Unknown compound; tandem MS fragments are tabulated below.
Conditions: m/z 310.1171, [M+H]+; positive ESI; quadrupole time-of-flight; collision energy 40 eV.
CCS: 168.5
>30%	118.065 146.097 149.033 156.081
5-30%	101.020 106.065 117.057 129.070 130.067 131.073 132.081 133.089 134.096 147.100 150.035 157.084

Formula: C15H14F3N3O
Smiles: CC1Cc2ccccc2N1C(=O)Cn1ccc(C(F)(F)F)n1
